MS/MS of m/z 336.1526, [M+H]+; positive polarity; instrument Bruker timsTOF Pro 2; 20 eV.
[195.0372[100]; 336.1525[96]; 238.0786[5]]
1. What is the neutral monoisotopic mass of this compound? 335.1445
2. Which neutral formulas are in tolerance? C12H22F5N3S (-0.4 ppm), C20H21N3S (-0.9 ppm), C17H19F2N3O2 (+2.4 ppm); 45 CHNOPSFCl formulas within 10 ppm
3. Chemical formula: C17H19F2N3O2
4. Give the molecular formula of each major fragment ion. 238.0786 C11H10F2N3O+, 195.0372 C9H5F2N2O+
5. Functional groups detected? amide; benzene ring; morpholine; imidazole
6. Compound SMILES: O=C(c1ccc2[nH]c(C(F)F)nc2c1)N1CCOCC1C1CCC1
